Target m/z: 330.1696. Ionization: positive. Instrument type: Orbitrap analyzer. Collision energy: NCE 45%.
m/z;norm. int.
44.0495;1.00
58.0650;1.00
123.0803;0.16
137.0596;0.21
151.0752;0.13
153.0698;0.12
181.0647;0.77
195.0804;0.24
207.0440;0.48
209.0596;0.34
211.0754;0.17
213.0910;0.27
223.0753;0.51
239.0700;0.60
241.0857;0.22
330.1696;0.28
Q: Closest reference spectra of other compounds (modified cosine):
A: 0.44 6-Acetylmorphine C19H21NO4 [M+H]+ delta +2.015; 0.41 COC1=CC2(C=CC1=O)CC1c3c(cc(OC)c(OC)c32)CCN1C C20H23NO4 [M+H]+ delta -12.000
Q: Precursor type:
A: [M+H]+
Q: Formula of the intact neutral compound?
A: C19H23NO4
Q: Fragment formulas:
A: 239.0700 C15H11O3+, 223.0753 C15H11O2+, 181.0647 C13H9O+, 58.0650 C3H8N+, 44.0495 C2H6N+
Q: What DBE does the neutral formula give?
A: 9
Q: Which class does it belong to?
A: Alkaloids and derivatives / Morphinans
Q: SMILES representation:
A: COC1=CC2C3Cc4ccc(OC)c(O)c4C2(CCN3C)CC1=O
Q: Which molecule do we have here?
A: Sinomenine
